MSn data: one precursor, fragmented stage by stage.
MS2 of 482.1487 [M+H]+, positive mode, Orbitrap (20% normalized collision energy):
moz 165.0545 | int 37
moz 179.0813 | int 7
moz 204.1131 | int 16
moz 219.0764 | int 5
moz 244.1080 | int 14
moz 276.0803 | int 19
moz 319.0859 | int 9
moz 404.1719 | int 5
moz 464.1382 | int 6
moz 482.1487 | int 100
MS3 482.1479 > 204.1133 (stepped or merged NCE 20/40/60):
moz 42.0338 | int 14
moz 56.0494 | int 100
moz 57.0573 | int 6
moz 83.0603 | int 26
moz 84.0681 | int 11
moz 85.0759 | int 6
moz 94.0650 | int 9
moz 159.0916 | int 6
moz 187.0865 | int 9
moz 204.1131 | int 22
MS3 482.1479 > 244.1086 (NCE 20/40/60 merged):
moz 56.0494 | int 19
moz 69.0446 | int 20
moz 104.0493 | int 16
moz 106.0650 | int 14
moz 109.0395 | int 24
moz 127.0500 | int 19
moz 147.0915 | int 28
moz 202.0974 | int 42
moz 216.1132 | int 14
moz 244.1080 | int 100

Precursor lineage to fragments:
C23H24N5O5S+ -(C12H10N2O4S)-> C11H14N3O+
C23H24N5O5S+ -(C10H10N2O3S)-> C13H14N3O2+
1. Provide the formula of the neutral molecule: C23H23N5O5S
2. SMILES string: COc1ccc(-c2nnc(SCC(=O)Nc3c(C)n(C)n(-c4ccccc4)c3=O)o2)cc1OC
